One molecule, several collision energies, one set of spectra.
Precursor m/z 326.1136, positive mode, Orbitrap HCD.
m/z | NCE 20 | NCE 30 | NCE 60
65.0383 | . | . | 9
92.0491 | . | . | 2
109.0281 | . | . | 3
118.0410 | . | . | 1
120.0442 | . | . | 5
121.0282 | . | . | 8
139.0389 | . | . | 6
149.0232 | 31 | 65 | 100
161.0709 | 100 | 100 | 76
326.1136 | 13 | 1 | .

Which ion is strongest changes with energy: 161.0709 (C9H9N2O+) at the low end, 149.0232 (C8H5O3+) at the high end.
Question: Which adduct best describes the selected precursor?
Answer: [M+H]+
Question: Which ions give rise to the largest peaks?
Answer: 161.0709 C9H9N2O+, 149.0232 C8H5O3+
Question: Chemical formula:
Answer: C17H15N3O4
Question: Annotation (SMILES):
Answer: Cn1nc(CNC(=O)c2ccc3c(c2)OCO3)cc1-c1ccco1
